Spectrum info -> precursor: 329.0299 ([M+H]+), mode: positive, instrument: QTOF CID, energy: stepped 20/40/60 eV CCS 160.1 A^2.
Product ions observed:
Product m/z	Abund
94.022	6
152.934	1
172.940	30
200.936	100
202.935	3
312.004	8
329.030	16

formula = C13H14BrFN2O2
smiles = CC1CN(C(=O)c2ccc(F)cc2Br)CC1C(N)=O
